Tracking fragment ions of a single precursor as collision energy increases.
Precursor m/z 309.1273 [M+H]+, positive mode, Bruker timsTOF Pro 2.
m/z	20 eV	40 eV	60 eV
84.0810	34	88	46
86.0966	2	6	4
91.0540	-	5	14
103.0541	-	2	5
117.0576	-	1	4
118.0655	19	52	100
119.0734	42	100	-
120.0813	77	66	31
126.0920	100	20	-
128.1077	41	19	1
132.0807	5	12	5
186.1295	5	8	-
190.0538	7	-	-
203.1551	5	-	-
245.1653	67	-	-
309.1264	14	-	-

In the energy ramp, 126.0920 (C7H12NO+) starts as the base peak and 118.0655 (C8H8N+) ends as it.
Neutral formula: C15H20N2O3S. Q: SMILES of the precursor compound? CC(=O)N1CCCC(S(=O)(=O)N2CCc3ccccc32)C1.
